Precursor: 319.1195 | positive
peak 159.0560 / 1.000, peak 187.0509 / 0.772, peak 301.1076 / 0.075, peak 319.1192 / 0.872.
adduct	[M+H]+
neutral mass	318.1117
formula	C18H14N4O2
smiles	Cc1ccc(C#N)cc1NC(=O)Cc1n[nH]c(=O)c2ccccc12
instrument	Bruker timsTOF Pro 2
collision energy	20 eV
ccs	176.4
